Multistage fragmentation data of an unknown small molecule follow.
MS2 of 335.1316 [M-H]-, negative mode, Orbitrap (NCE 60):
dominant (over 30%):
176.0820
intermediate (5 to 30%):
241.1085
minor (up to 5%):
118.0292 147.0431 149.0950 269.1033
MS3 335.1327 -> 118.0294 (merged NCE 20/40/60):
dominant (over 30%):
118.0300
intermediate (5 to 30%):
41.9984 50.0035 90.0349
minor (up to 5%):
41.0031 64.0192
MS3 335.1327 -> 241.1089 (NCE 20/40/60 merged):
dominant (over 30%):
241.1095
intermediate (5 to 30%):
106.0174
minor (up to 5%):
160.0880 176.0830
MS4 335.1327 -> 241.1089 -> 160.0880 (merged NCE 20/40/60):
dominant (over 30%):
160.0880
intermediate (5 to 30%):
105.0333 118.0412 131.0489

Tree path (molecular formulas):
C16H17F2N4O2- -(C9H13F2N3O)-> C7H4NO-
C16H17F2N4O2- -(C3H4F2O)-> C13H13N4O- -(C4H3NO)-> C9H10N3-
Give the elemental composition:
C16H18F2N4O2
Structure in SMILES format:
O=C(Nc1cc(C2CCCC2)[nH]n1)c1ccc(OCC(F)F)nc1
